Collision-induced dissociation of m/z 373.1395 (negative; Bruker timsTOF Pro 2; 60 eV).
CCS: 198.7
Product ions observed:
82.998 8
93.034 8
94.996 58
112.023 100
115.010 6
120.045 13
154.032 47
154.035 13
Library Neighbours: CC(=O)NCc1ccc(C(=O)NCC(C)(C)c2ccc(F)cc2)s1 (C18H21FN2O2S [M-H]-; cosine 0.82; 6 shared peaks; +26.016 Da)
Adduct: [M-H]-
Formula: C20H23FN2O2S
Precursor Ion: C20H22FN2O2S-
Fragments: 154.032 C7H8NOS-, 112.023 C5H6NS-, 94.996 C5H3S-
Smiles: CC(=O)NCc1ccc(C(=O)NCC2(c3ccc(F)cc3)CCCC2)s1
